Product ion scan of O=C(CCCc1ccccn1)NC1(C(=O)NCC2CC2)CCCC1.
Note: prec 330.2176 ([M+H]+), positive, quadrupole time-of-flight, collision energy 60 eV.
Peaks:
120.082 | 100 = C8H10N+
92.050 | 16 = C6H6N+
148.077 | 13 = C9H10NO+
147.093 | 3 = C9H11N2+
